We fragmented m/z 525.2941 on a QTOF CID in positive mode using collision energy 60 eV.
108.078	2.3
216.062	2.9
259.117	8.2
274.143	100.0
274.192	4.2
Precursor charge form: [2M+Na]+
What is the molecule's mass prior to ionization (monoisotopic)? 251.1521
From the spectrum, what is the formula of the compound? C14H21NO3
Annotated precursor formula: C28H42N2NaO6+
What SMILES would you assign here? COc1ccc(OC)c(C(=O)NC(C)C(C)C)c1
What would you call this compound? 2,5-dimethoxy-N-(3-methylbutan-2-yl)benzamide
